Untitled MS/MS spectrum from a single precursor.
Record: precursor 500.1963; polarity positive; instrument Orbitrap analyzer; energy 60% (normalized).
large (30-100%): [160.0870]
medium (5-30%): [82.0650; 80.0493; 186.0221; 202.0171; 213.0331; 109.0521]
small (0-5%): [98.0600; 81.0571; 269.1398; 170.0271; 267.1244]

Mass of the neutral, [M+H]+ basis: 500.1963 - 1.0073 = 499.1890 Da
Of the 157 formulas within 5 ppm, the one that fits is C24H29N5O5S (+0.2 ppm, RDBE 13).
Assign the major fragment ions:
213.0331 C8H9N2O3S+, loss of C16H21N3O2
202.0171 C7H8NO4S+, loss of C17H22N4O
186.0221 C7H8NO3S+, loss of C17H22N4O2
160.0870 C9H10N3+, loss of C15H20N2O5S
109.0521 C6H7NO+, loss of C18H23N4O4S
98.0600 C5H8NO+, loss of C19H22N4O4S
82.0650 C5H8N+, loss of C19H22N4O5S
80.0493 C5H6N+, loss of C19H24N4O5S
Pieces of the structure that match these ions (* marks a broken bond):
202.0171 *OC(=O)c1c(C)[nH]c(C)c1S(*)(=O)=O
186.0221 *C(=O)c1c(C)[nH]c(C)c1S(*)(=O)=O
160.0870 *N1CCn2c1nc1ccccc12
109.0521 *C(=O)C1CCN(*)CC1
What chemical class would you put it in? Organoheterocyclic compounds / Benzimidazoles
It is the C24H29N5O5S compound drawn as CCOC(=O)c1c(C)[nH]c(C)c1S(=O)(=O)N1CCC(C(=O)N2CCn3c2nc2ccccc23)CC1.
